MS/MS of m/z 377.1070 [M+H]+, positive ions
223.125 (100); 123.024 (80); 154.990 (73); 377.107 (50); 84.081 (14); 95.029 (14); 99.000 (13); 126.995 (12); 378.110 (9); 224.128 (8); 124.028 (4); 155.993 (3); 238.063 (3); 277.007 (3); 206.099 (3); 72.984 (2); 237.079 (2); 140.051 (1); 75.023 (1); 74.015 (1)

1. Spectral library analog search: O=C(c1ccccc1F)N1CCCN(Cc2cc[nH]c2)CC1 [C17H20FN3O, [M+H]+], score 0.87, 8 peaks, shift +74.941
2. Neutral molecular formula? C19H18ClFN2O3
3. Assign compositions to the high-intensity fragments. 238.063 C12H13ClNO2+; 223.125 C12H16FN2O+; 154.990 C7H4ClO2+; 123.024 C7H4FO+; 99.000 C5H4Cl+; 95.029 C6H4F+; 84.081 C5H10N+
4. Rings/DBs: 11
5. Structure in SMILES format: O=C(NC1CCN(C(=O)c2cc(Cl)ccc2O)CC1)c1ccc(F)cc1
6. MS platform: Bruker timsTOF Pro 2
7. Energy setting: stepped 20/40/60 eV
8. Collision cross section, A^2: 188.5
